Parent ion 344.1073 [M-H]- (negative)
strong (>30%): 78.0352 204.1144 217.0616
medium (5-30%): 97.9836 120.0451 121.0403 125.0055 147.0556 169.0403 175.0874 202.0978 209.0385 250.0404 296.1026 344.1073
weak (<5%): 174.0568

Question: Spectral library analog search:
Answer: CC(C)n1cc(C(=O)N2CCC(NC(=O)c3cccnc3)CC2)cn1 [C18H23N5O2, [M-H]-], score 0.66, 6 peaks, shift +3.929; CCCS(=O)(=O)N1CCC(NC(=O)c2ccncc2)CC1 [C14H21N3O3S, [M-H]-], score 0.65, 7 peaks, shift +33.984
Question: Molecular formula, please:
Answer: C17H19N3O3S
Question: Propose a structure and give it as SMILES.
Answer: CSc1ccc(C(=O)N2CCC(NC(=O)c3cccnc3)CC2)o1
Question: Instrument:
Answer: Bruker timsTOF Pro 2
Question: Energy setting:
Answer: 40 eV
Question: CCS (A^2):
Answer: 190.0
